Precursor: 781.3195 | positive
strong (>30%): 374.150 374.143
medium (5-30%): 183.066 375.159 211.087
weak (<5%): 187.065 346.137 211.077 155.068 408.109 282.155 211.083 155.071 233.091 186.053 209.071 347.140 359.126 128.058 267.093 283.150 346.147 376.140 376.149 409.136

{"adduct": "[2M+Na]+", "neutral_mass": "379.1644", "formula": "C20H21N5O3", "name": "2-[5-(3,4-dimethoxyphenyl)-2H-1,2,3,4-tetrazol-2-yl]-1-(1,2,3,4-tetrahydroisoquinolin-2-yl)ethan-1-one", "smiles": "COc1cc(-c2nnn(CC(=O)N3CCc4ccccc4C3)n2)ccc1OC", "instrument": "Bruker timsTOF Pro 2", "collision_energy": "60 eV", "ccs": "273.1"}
